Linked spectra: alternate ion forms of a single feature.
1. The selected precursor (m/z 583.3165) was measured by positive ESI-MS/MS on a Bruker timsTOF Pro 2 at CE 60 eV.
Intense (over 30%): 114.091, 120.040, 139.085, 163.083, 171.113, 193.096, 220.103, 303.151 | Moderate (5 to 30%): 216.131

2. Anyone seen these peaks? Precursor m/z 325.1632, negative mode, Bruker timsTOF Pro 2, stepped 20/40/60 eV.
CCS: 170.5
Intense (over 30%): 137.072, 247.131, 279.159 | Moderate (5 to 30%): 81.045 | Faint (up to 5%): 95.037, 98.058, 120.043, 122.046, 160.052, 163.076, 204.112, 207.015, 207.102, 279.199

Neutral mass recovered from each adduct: 280.1636 from 583.3165 as [2M+Na]+; 280.1650 from 325.1632 as [M+HCOO]-.
1. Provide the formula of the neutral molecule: C12H20N6O2
2. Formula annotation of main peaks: from the [2M+Na]+ precursor, 193.096 C8H14N2NaO2+, 171.113 C8H15N2O2+, 139.085 C5H12N2NaO+, 114.091 C6H12NO+
3. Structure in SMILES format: C(c1nnnn1C1CC1)N1CCCC1(COC)C(N)=O
4. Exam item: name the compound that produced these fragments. 1-[(1-cyclopropyl-1H-1,2,3,4-tetrazol-5-yl)methyl]-2-(methoxymethyl)pyrrolidine-2-carboxamide
